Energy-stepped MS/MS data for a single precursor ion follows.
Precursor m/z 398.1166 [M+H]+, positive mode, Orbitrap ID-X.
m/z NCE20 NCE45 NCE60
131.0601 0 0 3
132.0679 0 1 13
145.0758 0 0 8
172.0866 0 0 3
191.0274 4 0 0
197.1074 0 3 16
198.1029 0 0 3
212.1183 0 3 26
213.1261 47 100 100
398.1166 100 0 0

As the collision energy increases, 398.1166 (C20H20N3O4S+) gives way to 213.1261 (C13H15N3+) as the dominant ion.
Q: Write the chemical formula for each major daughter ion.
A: 213.1261 C13H15N3+, 212.1183 C13H14N3+, 197.1074 C13H13N2+
Q: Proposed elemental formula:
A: C20H19N3O4S
Q: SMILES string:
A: O=S(=O)(Nc1ccccc1-c1cn2c(n1)CCCC2)c1ccc2c(c1)OCO2
